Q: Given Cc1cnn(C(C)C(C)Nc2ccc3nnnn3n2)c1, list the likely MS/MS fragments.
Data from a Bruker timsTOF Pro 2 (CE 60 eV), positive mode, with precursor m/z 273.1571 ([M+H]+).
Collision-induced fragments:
peak_mz, INTENSITY [%]
77.0382, 4.5
80.0492, 8.0
81.0451, 100.0
83.0606, 81.7
92.0512, 3.9
93.0450, 4.8
93.0577, 7.0
94.0392, 4.5
94.0653, 6.6
95.0604, 21.5
119.0604, 16.2
120.0697, 5.2
CCS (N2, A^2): 161.7
